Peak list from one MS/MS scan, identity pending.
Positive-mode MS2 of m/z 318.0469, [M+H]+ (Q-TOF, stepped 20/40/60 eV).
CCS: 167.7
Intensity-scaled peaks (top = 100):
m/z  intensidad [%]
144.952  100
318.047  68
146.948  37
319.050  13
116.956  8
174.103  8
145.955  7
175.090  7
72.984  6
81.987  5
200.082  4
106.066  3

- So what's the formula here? C15H12ClN3OS
- Best-matching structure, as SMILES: Cc1cc(NC(=O)c2sccc2Cl)n(-c2ccccc2)n1
